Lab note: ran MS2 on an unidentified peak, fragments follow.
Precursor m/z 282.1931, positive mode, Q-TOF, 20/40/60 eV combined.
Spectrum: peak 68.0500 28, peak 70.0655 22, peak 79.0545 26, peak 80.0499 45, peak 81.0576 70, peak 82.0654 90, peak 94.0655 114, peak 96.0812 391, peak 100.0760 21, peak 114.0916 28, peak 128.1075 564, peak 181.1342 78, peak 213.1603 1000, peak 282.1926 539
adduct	[M+H]+
neutral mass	281.1852
precursor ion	C13H24N5O2+
fragments	213.1603 C11H21N2O2+, 128.1075 C7H14NO+, 96.0812 C6H10N+
diagnostic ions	70.0655 = pyrrolinium (proline/pyrrolidine immonium)
formula	C13H23N5O2
rdbe	5
groups	amide, methoxy, tertiary amine, pyrrolidine
smiles	COC1CC(CN(C)C(=O)CCn2cncn2)N(C)C1
name	N-{[(2S,4S)-4-methoxy-1-methylpyrrolidin-2-yl]methyl}-N-methyl-3-(1H-1,2,4-triazol-1-yl)propanamide
